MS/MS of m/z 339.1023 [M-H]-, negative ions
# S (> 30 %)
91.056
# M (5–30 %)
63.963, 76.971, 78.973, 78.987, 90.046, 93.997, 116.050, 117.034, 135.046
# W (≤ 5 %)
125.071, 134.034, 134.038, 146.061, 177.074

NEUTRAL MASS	340.1093
FORMULA	C15H20N2O5S
FRAGMENTS	93.997 CH4NO2S-; 91.056 C7H7-; 76.971 CHO2S-
SMILES	CS(=O)(=O)N1CCCC1CNC(=O)Cc1ccc(C(=O)O)cc1
INSTRUMENT	Bruker timsTOF Pro 2
COLLISION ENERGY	60 eV
CCS	174.5
